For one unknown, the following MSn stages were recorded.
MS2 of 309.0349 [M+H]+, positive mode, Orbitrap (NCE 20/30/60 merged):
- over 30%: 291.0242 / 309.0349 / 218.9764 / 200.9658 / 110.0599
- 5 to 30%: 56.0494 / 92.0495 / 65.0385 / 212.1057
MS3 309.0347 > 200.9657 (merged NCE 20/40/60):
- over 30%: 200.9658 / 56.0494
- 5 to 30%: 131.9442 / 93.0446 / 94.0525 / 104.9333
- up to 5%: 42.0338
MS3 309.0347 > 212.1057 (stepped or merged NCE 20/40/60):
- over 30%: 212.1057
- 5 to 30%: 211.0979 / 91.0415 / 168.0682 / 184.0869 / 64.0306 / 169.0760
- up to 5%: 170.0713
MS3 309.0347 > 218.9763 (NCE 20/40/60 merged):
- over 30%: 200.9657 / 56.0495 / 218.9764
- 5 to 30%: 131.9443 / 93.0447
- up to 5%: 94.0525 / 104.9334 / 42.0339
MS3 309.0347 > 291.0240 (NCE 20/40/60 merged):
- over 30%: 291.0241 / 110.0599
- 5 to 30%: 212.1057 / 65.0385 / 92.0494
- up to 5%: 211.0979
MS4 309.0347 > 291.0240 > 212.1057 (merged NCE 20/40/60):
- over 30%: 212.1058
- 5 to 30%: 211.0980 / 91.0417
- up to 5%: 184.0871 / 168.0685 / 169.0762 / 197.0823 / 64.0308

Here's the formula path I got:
C12H14BrN4O+ -(C6H8N2)-> C6H6BrN2O+
C12H14BrN4O+ -(BrH2O)-> C12H12N4+
C12H14BrN4O+ -(H2O)-> C12H12BrN4+ -(Br)-> C12H12N4+
{"formula": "C12H13BrN4O", "smiles": "Cc1c(Br)c(C(=O)NCc2ccccn2)nn1C"}
